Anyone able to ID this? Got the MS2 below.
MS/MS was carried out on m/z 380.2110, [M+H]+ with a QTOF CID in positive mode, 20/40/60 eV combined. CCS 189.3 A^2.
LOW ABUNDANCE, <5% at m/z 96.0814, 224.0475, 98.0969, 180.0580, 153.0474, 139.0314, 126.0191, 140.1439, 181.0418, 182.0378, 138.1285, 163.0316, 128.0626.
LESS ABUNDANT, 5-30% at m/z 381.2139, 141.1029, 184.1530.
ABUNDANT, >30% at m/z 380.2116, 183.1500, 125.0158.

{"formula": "C20H30ClN3O2", "smiles": "CC(C)N1CCCC(CNC(=O)N2CCC(O)C2c2ccc(Cl)cc2)C1"}
